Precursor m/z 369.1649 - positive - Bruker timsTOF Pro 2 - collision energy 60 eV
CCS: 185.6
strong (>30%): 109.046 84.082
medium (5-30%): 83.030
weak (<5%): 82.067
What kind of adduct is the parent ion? [M+H]+
Which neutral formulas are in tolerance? C11H25N6O6P (+0.8 ppm), C18H25FN2O3S (+1.7 ppm), C10H21F5N6O3 (-5.2 ppm), C18H25F5S (-5.7 ppm); 82 CHNOPSFCl formulas within 10 ppm
Which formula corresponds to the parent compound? C18H25FN2O3S
Assign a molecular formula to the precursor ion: C18H26FN2O3S+
What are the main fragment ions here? 109.046 C7H6F+, 84.082 C5H10N+
Enter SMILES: O=C(Cc1ccc(F)cc1)N1CCCC(S(=O)(=O)NC2CCCC2)C1
